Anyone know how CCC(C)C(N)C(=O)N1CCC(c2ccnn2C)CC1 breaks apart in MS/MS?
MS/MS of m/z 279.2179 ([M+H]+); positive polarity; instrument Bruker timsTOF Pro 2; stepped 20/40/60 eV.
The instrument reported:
m/z  Intensität  Zuordnung
84.0812  10  C5H10N+
86.0966  34  C5H12N+
166.1347  100  C9H16N3+
279.2187  24  C15H27N4O+
Collision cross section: 166.1
